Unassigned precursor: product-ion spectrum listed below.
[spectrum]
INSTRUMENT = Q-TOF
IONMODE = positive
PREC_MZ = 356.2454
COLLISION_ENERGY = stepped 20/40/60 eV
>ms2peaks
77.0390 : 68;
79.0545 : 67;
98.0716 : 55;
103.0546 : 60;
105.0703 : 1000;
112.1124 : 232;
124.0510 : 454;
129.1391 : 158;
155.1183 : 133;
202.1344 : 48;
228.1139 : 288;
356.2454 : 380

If [M+H]+ is correct, the neutral compound is 356.2454 - 1.0073 = 355.2381 Da.
10 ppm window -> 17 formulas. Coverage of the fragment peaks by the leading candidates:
C17H30FN5O2 -0.6 ppm, 87%
C18H34N3O2P -2.1 ppm, 87%
C20H29N5O +2.6 ppm, 100%
C17H33N5OS -6.9 ppm, 87%
Fragment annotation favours C20H29N5O, with a +2.6 ppm error and RDBE of 9.
Interpreting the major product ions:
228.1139 C13H14N3O+, loss of C7H16N2
129.1391 C7H17N2+, loss of C13H13N3O
124.0510 C5H6N3O+, loss of C15H24N2
112.1124 C7H14N+, loss of C13H16N4O
105.0703 C8H9+, loss of C12H21N5O
Give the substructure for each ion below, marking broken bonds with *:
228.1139 *C(=O)Nc1nn(C(C)c2ccccc2)cc1C
129.1391 *NCC1CCN(C)CC1
124.0510 *C(=O)Nc1nn(*)cc1C
112.1124 *CC1CCN(C)CC1
In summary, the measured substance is Cc1cn(C(C)c2ccccc2)nc1NC(=O)NCC1CCN(C)CC1, of composition C20H29N5O.
Heads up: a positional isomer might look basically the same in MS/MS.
